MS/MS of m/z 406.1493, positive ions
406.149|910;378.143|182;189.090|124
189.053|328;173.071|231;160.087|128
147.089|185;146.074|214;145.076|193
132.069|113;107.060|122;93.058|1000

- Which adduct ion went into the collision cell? [M+H]+
- Neutral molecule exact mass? 405.1413
- Formula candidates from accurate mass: C19H18F3N5O2 (+1.9 ppm), C13H29ClN3O7P (-2.8 ppm), C16H24F5NO3S (+5.7 ppm), C11H26Cl2FN9S (+6.7 ppm), C20H30Cl2FNS (-9.8 ppm); 134 CHNOPSFCl formulas within 10 ppm
- What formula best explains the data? C19H18F3N5O2
- Determine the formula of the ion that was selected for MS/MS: C19H19F3N5O2+
- Fragment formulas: 189.053 C9H8F3O+
- What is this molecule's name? 5-methyl-1-[(pyridin-4-yl)methyl]-N-{[3-(2,2,2-trifluoroethoxy)phenyl]methyl}-1H-1,2,3-triazole-4-carboxamide
- Compound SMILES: Cc1c(C(=O)NCc2cccc(OCC(F)(F)F)c2)nnn1Cc1ccncc1
- Which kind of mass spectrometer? Bruker timsTOF Pro 2
- Collision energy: stepped 20/40/60 eV
- CCS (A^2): 194.3
